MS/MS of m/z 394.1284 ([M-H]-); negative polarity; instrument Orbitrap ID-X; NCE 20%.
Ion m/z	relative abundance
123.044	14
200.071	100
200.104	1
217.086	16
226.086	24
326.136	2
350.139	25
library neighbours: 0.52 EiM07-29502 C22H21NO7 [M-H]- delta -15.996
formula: C22H21NO6
precursor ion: C22H20NO6-
smiles: C(CC(=O)NC(C(=O)O)c1ccccc1)c1c(C)c2ccc(OC)cc2oc1=O
name: 2-[3-(7-METHOXY-4-METHYL-2-OXO-2H-CHROMEN-3-YL)PROPANAMIDO]-2-PHENYLACETIC ACID
